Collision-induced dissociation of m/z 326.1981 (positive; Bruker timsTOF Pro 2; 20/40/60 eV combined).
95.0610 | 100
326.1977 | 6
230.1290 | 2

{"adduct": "[M+H]+", "neutral_mass": "325.1903", "candidate_formulas": "C18H23N5O (+1.7 ppm), C15H29F2NO2S (+6.5 ppm), C12H28ClN5O3 (+8.5 ppm), C15H27N5OS (-8.6 ppm); 21 CHNOPSFCl formulas within 10 ppm", "formula": "C18H23N5O", "fragments": "95.0610 C5H7N2+", "smiles": "Cc1cccc2nc(N3CCCN(Cc4cnn(C)c4)CC3)oc12", "name": "7-methyl-2-{4-[(1-methyl-1H-pyrazol-4-yl)methyl]-1,4-diazepan-1-yl}-1,3-benzoxazole"}
